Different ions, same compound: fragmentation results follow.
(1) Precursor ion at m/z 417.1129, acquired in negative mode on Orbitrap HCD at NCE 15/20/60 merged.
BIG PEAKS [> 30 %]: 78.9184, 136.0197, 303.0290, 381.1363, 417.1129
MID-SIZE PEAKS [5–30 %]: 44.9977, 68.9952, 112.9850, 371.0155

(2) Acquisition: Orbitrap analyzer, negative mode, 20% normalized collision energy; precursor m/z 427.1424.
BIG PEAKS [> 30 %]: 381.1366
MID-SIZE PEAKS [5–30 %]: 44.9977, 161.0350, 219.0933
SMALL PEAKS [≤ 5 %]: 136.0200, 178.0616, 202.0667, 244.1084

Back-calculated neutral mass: 382.1435 from 417.1129 as [M+Cl]-; 382.1442 from 427.1424 as [M+HCOO]-.
Proposed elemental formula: C20H19FN4O3. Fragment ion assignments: from the [M+HCOO]- precursor, 381.1366 C20H18FN4O3-; 161.0350 C8H5N2O2-; 136.0200 C7H3FNO-. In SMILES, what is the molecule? o1nc(C2CCN(C(=O)CNC(=O)c3cccnc3)CC2)c2ccc(F)cc12.
